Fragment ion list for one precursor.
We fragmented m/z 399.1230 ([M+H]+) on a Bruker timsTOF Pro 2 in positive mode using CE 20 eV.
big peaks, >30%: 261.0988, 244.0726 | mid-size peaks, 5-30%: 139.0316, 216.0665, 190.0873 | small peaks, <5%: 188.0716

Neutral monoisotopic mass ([M+H]+): 399.1230 - 1.0073 = 398.1157 Da
formula_candidates=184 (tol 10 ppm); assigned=C20H19ClN4O3; error=+2.9 ppm; rdbe=13
Fragment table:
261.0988 C12H13N4O3+, loss of C8H7Cl
139.0316 C8H8Cl+, loss of C12H12N4O3
Bond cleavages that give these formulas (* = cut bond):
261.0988 *NC(=O)c1nnn(-c2ccc3c(c2)OCCO3)c1C
139.0316 *C(C)c1ccccc1Cl
The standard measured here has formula C20H19ClN4O3 and structure Cc1c(C(=O)NC(C)c2ccccc2Cl)nnn1-c1ccc2c(c1)OCCO2.
